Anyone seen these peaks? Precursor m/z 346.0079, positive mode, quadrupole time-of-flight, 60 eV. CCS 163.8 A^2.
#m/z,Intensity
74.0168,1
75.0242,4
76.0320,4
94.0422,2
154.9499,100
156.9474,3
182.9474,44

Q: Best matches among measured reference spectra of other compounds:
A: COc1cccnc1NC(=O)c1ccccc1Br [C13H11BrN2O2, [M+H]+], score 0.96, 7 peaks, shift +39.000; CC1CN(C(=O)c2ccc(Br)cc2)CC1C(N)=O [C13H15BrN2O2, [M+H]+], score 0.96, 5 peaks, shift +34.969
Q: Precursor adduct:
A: [M+H]+
Q: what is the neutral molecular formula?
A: C16H12BrNO3
Q: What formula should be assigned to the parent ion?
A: C16H13BrNO3+
Q: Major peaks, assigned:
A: 154.9499 C6H4Br+; 76.0320 C6H4+; 75.0242 C6H3+
Q: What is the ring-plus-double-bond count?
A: 11
Q: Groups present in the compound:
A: carboxylic acid, amide, benzene ring, aryl bromide
Q: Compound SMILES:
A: c1cccc2c1C(C(=O)O)CN2C(=O)c1ccccc1Br
